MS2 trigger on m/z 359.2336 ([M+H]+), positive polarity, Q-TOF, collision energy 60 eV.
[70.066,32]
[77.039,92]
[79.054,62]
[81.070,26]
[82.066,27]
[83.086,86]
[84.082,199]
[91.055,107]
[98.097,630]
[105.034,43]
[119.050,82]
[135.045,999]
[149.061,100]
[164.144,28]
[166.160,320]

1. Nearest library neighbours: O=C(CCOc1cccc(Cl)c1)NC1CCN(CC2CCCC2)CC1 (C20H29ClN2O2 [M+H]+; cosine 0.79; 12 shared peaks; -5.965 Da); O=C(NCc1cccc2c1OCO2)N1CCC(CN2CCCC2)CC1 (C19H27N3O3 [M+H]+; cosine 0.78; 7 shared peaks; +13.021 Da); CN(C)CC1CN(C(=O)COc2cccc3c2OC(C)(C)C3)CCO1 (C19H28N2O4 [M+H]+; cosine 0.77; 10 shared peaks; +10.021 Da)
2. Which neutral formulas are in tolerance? C21H30N2O3 (+1.9 ppm), C17H34F3O2P (+4.1 ppm), C16H31ClN6O (+4.3 ppm); 29 CHNOPSFCl formulas within 10 ppm
3. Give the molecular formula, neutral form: C21H30N2O3
4. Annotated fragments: 166.160 C11H20N+, 149.061 C9H9O2+, 135.045 C8H7O2+, 98.097 C6H12N+, 91.055 C7H7+, 84.082 C5H10N+, 83.086 C6H11+, 77.039 C6H5+
5. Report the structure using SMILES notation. c12cccc(CCC(=O)NC3CCN(CC4CCCC4)CC3)c1OCO2
6. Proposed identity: 3-(1,3-dioxaindan-4-yl)-N-[1-(cyclopentylmethyl)piperidin-4-yl]propanamide
